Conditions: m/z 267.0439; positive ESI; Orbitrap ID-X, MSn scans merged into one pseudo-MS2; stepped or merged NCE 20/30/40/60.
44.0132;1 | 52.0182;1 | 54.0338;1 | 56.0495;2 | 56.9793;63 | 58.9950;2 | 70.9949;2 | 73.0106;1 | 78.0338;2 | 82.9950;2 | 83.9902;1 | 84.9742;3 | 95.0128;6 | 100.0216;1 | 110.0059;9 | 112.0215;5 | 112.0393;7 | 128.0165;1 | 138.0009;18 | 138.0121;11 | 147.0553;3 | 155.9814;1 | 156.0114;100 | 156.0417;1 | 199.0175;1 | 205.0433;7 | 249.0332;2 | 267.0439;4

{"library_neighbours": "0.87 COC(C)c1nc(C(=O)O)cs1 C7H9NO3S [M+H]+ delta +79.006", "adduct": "[M+H]+", "formula": "C11H10N2O4S", "groups": "carboxylic acid; amide; furan; thiazole", "smiles": "O=C(O)c1csc(CCNC(=O)c2ccco2)n1", "name": "2-{2-[(furan-2-yl)formamido]ethyl}-1,3-thiazole-4-carboxylic acid"}
